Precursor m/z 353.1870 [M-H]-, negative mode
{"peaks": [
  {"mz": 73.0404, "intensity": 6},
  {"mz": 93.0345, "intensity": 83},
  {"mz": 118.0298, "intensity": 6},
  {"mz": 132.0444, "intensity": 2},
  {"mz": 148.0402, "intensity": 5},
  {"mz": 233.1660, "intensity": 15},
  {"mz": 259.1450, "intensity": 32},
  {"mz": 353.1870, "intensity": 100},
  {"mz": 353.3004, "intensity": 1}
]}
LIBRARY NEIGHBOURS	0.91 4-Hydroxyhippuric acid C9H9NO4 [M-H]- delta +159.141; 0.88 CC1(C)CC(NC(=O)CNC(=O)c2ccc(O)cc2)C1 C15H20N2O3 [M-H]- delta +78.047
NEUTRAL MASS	354.1943
FORMULA	C21H26N2O3
FRAGMENTS	259.1450 C15H19N2O2-; 233.1660 C14H21N2O-; 118.0298 C7H4NO-; 93.0345 C6H5O-; 73.0404 C2H5N2O-
SMILES	CC(C)C(CNC(=O)CNC(=O)c1ccc(O)cc1)Cc1ccccc1
INSTRUMENT	Bruker timsTOF Pro 2
COLLISION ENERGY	20/40/60 eV combined
CCS	190.9
